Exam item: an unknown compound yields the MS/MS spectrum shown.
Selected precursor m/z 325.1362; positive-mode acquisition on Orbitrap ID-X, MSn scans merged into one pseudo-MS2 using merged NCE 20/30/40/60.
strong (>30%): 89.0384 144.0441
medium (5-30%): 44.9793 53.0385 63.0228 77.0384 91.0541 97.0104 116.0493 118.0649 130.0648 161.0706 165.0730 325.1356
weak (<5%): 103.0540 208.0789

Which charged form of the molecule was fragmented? [M+H]+. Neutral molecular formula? C19H20N2OS. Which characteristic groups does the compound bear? amide, benzene ring, indole, thiophene. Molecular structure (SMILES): O=C(NCC1(c2ccsc2)CCCC1)c1cc2ccccc2[nH]1.
